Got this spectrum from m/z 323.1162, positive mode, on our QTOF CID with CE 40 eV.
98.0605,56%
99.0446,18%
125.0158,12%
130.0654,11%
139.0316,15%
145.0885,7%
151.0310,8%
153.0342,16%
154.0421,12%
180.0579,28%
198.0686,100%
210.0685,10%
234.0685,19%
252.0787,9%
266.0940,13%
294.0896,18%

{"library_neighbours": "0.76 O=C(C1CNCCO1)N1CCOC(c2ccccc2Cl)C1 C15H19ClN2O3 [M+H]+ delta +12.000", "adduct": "[M+H]+", "neutral_mass": "322.1084", "formula": "C16H19ClN2O3", "fragments": "234.0685 C13H13ClNO+; 198.0686 C10H13ClNO+; 180.0579 C10H11ClN+; 99.0446 C5H7O2+; 98.0605 C5H8NO+", "groups": "amide, lactam, benzene ring, morpholine, aryl chloride", "smiles": "c1(Cl)ccc(C2CN(C(=O)C3CCC(=O)NC3)CCO2)cc1"}
